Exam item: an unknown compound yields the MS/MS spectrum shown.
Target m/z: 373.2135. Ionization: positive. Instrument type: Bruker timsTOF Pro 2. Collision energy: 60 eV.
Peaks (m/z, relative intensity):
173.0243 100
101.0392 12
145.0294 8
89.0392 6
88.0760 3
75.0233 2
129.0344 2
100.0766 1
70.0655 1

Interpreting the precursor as [M+H]+ gives M = 373.2135 - 1.0073, i.e. 372.2062 Da.
57 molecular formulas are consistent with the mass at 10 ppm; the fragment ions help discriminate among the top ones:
C18H29FN2O5 +0.5 ppm, 100%
C16H31F3N2O2S +1.0 ppm, 97%
C14H28N8O2S +1.7 ppm, 99%
C19H25FN6O -3.1 ppm, 94%
C21H28N2O4 +3.5 ppm, 100%
Candidate C21H28N2O4 preferred (+3.5 ppm, RDBE 9); candidates such as C18H29FN2O5 achieve the same coverage only with more heteroatom kinds.
Product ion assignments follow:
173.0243 C10H5O3+, loss of C11H24N2O
145.0294 C9H5O2+, loss of C12H24N2O2
101.0392 C8H5+, loss of C13H24N2O4
88.0760 C4H10NO+, loss of C17H19NO3
Fragment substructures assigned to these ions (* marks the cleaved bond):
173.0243 *C(=O)c1cc2ccccc2oc1=O
145.0294 *c1cc2ccccc2oc1=O
88.0760 *N1CCOCC1
Record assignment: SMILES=CCC(CC)C(CNC(=O)c1cc2ccccc2oc1=O)N1CCOCC1; formula=C21H28N2O4
The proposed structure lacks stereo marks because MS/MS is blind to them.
